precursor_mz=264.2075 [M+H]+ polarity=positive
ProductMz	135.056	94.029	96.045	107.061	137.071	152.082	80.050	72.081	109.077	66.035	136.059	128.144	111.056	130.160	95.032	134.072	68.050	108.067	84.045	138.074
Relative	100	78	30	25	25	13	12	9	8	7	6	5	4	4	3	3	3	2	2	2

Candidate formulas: C15H25N3O (+1.8 ppm), C14H30ClNO (-5.2 ppm), C8H22FN9 (+7.6 ppm); 5 CHNOPSFCl formulas within 10 ppm. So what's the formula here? C15H25N3O. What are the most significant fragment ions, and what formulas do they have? 135.056 C7H7N2O+, 107.061 C6H7N2+, 96.045 C5H6NO+. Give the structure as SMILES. CCCCN(C(=O)c1cnc(C)nc1C)C(C)CC. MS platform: Bruker timsTOF Pro 2. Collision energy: 40 eV. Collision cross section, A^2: 167.3.
